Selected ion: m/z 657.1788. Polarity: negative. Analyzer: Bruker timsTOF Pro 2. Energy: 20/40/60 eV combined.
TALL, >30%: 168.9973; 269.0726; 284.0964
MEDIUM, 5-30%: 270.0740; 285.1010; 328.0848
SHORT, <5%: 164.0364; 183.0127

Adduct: [2M-H]-
Formula: C14H19NO6S
Fragments: 328.0848 C14H18NO6S-, 284.0964 C13H18NO4S-, 168.9973 C7H5O3S-
Name: 2-(2-methoxy-5-{[(3S)-3-methylmorpholin-4-yl]sulfonyl}phenyl)acetic acid
Smiles: COc1ccc(S(=O)(=O)N2CCOCC2C)cc1CC(=O)O
